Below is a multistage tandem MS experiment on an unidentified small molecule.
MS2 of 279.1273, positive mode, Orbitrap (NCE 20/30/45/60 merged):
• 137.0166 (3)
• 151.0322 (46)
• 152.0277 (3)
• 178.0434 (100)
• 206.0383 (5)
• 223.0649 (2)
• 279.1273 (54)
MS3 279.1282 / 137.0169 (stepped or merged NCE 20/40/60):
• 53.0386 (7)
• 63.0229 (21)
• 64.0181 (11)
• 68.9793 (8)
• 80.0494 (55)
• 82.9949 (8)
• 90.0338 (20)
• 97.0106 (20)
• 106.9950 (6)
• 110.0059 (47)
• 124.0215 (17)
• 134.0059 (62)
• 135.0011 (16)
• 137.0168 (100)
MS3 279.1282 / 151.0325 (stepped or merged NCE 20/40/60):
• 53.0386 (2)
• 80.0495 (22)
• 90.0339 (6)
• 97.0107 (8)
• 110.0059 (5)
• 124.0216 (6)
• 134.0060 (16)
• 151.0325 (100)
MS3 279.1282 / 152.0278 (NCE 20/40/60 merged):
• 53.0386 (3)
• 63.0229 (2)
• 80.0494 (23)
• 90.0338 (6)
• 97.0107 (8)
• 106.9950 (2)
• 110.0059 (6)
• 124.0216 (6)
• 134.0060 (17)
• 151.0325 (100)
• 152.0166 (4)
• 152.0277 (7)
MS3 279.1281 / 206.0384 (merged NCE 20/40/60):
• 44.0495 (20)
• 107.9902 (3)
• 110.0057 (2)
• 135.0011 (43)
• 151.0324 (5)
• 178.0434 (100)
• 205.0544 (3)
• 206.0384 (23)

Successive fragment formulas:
C13H19N4OS+, minus C7H14N2O gives C6H5N2S+
C13H19N4OS+, minus C7H13NO gives C6H6N3S+
C13H19N4OS+, minus C4H11N gives C9H8N3OS+
ADDUCT	[M+H]+
FORMULA	C13H18N4OS
SMILES	CC(Nc1ncnc2ccsc12)C(=O)NC(C)(C)C
